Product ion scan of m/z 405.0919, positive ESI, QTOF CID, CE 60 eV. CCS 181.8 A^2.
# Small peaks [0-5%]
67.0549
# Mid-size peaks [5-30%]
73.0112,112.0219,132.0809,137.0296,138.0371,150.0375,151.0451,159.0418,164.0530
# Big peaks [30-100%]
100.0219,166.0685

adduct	[M+H]+
formula	C17H19F3N2O2S2
smiles	Cc1csc(C2(NS(=O)(=O)Cc3cccc(C(F)(F)F)c3)CCCC2)n1
